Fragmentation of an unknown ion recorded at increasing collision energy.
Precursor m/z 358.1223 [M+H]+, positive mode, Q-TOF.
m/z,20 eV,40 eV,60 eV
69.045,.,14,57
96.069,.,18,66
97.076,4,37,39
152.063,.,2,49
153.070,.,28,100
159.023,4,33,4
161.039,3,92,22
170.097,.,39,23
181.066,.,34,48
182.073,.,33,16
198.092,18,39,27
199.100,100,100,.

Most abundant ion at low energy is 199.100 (C13H13NO+); at high energy it is 153.070 (C12H9+).
Fragments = 199.100 C13H13NO+, 198.092 C13H12NO+, 181.066 C13H9O+, 170.097 C12H12N+, 161.039 C13H5+, 153.070 C12H9+, 97.076 C5H9N2+, 96.069 C5H8N2+
Formula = C18H19N3O3S
Smiles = CCn1cc(S(=O)(=O)Nc2cc(Cc3ccccc3)ccc2O)cn1
